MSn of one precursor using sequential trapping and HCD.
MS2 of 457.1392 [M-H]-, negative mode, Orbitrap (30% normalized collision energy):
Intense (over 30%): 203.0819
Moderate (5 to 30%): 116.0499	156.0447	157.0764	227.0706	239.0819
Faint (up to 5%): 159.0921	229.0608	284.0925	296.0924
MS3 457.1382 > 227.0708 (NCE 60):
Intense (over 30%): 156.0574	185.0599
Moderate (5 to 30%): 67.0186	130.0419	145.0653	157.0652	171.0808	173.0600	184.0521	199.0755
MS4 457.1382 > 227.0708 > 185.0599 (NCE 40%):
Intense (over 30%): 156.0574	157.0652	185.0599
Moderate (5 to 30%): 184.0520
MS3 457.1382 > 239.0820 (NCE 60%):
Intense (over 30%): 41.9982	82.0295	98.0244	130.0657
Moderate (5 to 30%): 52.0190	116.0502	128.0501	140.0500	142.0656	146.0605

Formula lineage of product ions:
C26H21N2O6- -(C12H10N2O3)-> C14H11O3- -(C2H2O)-> C12H9O2-
formula: C26H22N2O6
class: Phenylpropanoids and polyketides > Coumarins and derivatives > Furanocoumarins
smiles: Cc1coc2cc3oc(=O)c(CC(=O)NC(Cc4c[nH]c5ccccc45)C(=O)O)c(C)c3cc12
name: EiM07-29544
